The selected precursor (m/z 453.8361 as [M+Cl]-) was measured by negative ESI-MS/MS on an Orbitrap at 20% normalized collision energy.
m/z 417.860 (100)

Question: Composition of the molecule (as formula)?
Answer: C12H7I2N
Question: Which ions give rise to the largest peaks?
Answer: 417.860 C12H6I2N-
Question: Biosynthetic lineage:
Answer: Alkaloids > Tryptophan alkaloids
Question: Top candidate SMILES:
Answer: c12cc(I)ccc1[nH]c1ccc(I)cc12
Question: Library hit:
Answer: 3,6-Diiodo-9H-carbazole
Question: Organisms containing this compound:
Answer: Kyrtuthrix maculans
